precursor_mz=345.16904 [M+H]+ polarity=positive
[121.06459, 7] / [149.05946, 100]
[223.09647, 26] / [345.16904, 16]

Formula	C20H24O5
Rdbe	9
Smiles	CCOc1cc(C(=O)c2ccccc2OCC)c(OCC)cc1OC
Instrument	Orbitrap ID-X
Collision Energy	NCE 15
